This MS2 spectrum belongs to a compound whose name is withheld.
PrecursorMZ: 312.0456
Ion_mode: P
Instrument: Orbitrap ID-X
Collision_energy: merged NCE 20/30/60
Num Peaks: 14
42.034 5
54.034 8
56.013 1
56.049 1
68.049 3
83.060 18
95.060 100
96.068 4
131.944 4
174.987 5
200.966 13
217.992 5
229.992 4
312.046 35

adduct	[M+H]+
formula	C11H14BrN5O
smiles	Cc1nn(C)c(C(=O)NCc2cnn(C)c2)c1Br
